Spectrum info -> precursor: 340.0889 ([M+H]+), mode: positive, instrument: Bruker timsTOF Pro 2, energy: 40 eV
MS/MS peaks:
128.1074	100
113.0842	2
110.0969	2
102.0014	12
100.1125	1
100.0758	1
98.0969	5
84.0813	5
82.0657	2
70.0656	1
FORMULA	C15H18ClN3O2S
GROUPS	tertiary amine, thioether, benzene ring, morpholine, aryl chloride
SMILES	CC1CN(CCSc2nnc(-c3ccccc3Cl)o2)CCO1
NAME	4-(2-{[5-(2-chlorophenyl)-1,3,4-oxadiazol-2-yl]sulfanyl}ethyl)-2-methylmorpholine
